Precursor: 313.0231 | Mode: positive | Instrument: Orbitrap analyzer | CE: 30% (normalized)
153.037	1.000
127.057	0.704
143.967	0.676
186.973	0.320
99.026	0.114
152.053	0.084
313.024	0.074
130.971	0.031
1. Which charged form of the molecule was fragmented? [M+H]+
2. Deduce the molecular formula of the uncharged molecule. C13H13ClN2OS2
3. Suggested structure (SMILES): CCc1c(C(=O)NN=Cc2ccc(Cl)s2)csc1C
